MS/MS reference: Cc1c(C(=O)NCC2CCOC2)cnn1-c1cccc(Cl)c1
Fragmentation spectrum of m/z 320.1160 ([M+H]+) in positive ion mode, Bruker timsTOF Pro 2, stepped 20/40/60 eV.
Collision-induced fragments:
strong (>30%): 219.032 [C11H8ClN2O+]
medium (5-30%): 320.116 [C16H19ClN3O2+] 156.068 [C10H8N2+] 155.061 [C10H7N2+] 152.023 111.000 [C6H4Cl+]
weak (<5%): 184.063 164.026 150.011 129.056
CCS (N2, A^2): 180.2
